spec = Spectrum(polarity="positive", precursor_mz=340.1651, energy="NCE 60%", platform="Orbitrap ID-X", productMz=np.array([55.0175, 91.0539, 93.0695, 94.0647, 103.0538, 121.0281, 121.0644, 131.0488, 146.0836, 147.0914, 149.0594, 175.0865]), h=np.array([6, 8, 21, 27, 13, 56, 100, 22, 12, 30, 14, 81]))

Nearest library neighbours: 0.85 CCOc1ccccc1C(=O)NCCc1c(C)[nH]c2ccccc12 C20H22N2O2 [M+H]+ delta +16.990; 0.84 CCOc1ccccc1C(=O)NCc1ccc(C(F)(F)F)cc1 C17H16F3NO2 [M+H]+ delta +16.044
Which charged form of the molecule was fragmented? [M+H]+
Predicted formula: C19H21N3O3
Propose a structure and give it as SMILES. CCOc1ccccc1C(=O)NCCc1nc(-c2ccco2)cn1C
